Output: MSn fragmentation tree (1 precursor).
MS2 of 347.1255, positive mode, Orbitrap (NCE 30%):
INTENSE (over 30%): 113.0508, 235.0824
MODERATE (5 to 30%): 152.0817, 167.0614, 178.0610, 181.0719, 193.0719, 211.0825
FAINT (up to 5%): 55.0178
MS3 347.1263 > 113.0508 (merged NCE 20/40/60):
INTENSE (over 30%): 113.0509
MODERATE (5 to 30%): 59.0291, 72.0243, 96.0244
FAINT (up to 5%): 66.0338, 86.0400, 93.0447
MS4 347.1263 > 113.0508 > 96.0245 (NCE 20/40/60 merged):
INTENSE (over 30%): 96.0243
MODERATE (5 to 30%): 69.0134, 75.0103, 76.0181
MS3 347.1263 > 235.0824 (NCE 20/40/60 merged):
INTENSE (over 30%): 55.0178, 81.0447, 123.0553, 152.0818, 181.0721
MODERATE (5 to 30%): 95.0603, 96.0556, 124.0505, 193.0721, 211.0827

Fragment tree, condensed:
C15H16FN6O3+ -(C10H10N4O3)-> C5H6FN2+ -(H3N)-> C5H3FN+
C15H16FN6O3+ -(C5H5FN2)-> C10H11N4O3+
1. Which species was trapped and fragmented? [M+H]+
2. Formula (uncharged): C15H15FN6O3
3. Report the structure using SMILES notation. Cn1c(=O)c2c(ncn2CCC(=O)Nc2ccncc2F)n(C)c1=O
